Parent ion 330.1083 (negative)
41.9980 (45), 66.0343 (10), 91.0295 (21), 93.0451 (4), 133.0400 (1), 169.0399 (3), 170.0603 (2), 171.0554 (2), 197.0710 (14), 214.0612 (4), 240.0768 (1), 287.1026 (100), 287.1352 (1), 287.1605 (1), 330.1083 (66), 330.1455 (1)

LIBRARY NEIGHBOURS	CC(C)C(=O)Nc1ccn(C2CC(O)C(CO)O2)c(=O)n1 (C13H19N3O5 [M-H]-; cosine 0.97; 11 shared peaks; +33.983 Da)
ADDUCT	[M-H]-
FORMULA	C16H17N3O5
NEUTRAL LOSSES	CHNO (isocyanic acid) to 287.1026
SMILES	O=C(Nc1ccn(C2CC(O)C(CO)O2)c(=O)n1)c1ccccc1
NAME	N4-Benzoyl-2'-deoxycytidine
INSTRUMENT	Orbitrap ID-X
COLLISION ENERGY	merged NCE 20/30/60
